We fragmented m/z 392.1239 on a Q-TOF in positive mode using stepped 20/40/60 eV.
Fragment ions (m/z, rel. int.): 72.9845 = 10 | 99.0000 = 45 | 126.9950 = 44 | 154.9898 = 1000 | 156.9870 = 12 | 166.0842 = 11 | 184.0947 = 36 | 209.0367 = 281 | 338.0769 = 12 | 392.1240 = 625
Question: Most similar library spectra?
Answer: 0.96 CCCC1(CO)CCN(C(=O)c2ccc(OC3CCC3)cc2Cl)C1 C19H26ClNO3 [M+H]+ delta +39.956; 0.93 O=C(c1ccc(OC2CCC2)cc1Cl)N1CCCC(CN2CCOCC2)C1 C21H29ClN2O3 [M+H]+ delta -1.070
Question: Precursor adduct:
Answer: [M+H]+
Question: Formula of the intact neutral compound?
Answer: C18H21ClF3NO3
Question: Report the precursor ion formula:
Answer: C18H22ClF3NO3+
Question: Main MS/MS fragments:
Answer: 209.0367 C11H10ClO2+; 154.9898 C7H4ClO2+; 99.0000 C5H4Cl+
Question: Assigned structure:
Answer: C1CC(Oc2ccc(C(=O)N3CCCC(O)(C(F)(F)F)CC3)c(Cl)c2)C1
